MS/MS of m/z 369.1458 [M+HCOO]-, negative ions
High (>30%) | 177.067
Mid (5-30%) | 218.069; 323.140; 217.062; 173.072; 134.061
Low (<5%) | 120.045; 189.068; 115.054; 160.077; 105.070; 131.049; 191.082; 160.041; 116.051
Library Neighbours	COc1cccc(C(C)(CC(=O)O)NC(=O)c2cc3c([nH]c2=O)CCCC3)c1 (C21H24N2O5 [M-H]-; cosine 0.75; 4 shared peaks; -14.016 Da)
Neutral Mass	324.1474
Candidate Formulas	C19H20N2O3 (+0.6 ppm), C15H24F3O2P (+3.1 ppm), C17H25O4P (-4.5 ppm), C12H25N2O6P (+7.9 ppm), C11H21FN4O6 (+9.5 ppm); 44 CHNOPSFCl formulas within 10 ppm
Formula	C19H20N2O3
Groups	amide; alcohol; benzene ring
Smiles	CNC(=O)c1cccc(C(=O)NCC2(O)Cc3ccccc3C2)c1
Instrument	Bruker timsTOF Pro 2
Collision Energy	40 eV
Ccs	200.6
